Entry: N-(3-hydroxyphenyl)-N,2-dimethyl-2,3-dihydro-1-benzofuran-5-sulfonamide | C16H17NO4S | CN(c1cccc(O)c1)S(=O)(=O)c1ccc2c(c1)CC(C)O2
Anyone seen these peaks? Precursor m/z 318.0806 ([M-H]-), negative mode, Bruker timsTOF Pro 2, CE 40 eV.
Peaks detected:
121.0522:21 132.0577:999 148.0519:295 161.0805:132 197.0298:46 197.0342:56
